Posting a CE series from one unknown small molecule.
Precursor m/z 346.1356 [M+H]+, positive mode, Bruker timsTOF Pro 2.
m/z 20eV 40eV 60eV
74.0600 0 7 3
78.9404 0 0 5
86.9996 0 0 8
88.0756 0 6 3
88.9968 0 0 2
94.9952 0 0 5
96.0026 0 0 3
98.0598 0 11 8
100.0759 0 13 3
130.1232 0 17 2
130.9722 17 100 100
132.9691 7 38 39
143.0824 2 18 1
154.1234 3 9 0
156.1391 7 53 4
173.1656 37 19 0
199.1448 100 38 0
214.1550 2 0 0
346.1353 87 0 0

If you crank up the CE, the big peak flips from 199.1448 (C10H19N2O2+) to 130.9722 (C5H4ClS+).
Question: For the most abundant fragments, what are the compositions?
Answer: 199.1448 C10H19N2O2+, 173.1656 C9H21N2O+, 156.1391 C9H18NO+, 143.0824 C6H11N2O2+, 130.9722 C5H4ClS+, 130.1232 C7H16NO+, 100.0759 C5H10NO+, 98.0598 C5H8NO+
Question: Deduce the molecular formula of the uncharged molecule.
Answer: C15H24ClN3O2S
Question: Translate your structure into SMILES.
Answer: CC(C)CN1CCOC(CNC(=O)NCc2ccc(Cl)s2)C1
Question: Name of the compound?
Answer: 3-[(5-chlorothiophen-2-yl)methyl]-1-{[4-(2-methylpropyl)morpholin-2-yl]methyl}urea
